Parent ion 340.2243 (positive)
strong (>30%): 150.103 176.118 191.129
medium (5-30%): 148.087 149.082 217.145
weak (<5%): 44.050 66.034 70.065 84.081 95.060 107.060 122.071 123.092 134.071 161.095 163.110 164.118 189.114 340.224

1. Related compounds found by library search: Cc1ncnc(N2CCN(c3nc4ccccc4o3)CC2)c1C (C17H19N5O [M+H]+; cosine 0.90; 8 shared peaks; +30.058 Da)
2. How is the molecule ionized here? [M+H]+
3. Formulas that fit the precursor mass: C18H25N7 (-0.4 ppm), C16H34ClNO4 (-1.8 ppm), C15H34FN3S2 (-2.3 ppm); 12 CHNOPSFCl formulas within 5 ppm
4. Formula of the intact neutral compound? C18H25N7
5. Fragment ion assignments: 217.145 C12H17N4+; 191.129 C10H15N4+; 176.118 C10H14N3+; 150.103 C8H12N3+; 148.087 C8H10N3+
6. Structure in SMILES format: Cc1ncnc(N2CCN(c3ccnc(N4CCCC4)n3)CC2)c1C
7. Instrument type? Orbitrap ID-X
8. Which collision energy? NCE 60
